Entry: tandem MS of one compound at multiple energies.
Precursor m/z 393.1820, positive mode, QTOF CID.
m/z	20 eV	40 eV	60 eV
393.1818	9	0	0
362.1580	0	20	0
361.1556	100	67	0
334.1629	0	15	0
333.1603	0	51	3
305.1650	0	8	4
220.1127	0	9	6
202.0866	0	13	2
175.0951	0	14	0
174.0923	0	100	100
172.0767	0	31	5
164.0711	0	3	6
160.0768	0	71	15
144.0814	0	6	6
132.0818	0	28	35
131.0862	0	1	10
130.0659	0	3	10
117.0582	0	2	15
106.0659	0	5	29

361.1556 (C22H21N2O3+) is most intense at low collision energy but is overtaken by 174.0923 (C11H12NO+) at high collision energy.
ADDUCT	[M+H]+
FRAGMENTS	361.1556 C22H21N2O3+; 333.1603 C21H21N2O2+; 202.0866 C12H12NO2+; 174.0923 C11H12NO+; 172.0767 C11H10NO+; 160.0768 C10H10NO+; 132.0818 C9H10N+; 117.0582 C8H7N+
FORMULA	C23H24N2O4
SMILES	COC(=O)c1cccc2c1CCCN2C(=O)Cc1ccc(N2CCCC2=O)cc1
